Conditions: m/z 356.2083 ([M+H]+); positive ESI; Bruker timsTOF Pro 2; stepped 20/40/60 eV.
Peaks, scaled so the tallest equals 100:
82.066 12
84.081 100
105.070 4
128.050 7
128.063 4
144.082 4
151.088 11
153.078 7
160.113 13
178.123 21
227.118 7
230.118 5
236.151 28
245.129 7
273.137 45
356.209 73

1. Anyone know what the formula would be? C19H25N5O2
2. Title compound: 2-methyl-6-phenyl-4-[1-(piperidin-4-yl)-1H-1,2,3-triazole-4-carbonyl]morpholine
3. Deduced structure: CC1CN(C(=O)c2cn(C3CCNCC3)nn2)CC(c2ccccc2)O1
